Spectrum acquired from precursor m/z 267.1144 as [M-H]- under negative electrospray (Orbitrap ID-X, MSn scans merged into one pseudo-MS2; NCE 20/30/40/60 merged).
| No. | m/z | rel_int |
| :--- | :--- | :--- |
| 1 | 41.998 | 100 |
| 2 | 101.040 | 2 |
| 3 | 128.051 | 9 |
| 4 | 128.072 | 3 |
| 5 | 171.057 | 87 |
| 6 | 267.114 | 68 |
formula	C16H16N2O2
smiles	O=C(NC1C=CC(CO)C1)c1cccc2cnccc12
